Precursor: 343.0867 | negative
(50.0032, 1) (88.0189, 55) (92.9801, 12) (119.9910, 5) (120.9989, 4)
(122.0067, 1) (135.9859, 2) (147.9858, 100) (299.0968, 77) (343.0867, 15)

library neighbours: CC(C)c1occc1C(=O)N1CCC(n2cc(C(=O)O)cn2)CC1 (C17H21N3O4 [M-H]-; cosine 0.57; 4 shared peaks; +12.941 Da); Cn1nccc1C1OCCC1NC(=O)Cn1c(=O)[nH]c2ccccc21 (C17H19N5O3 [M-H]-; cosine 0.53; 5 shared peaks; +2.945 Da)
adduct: [M-H]-
formula: C16H16N4O3S
fragments: 299.0968 C15H15N4OS-, 147.9858 C7H2NOS-, 120.9989 C6H3NS-, 119.9910 C6H2NS-
neutral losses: CO2 (carbon dioxide) to 299.0968
smiles: Cn1nccc1CN(C(=O)c1cc2scc(C(=O)O)c2[nH]1)C1CC1
instrument: Orbitrap ID-X
collision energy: merged NCE 20/30/60
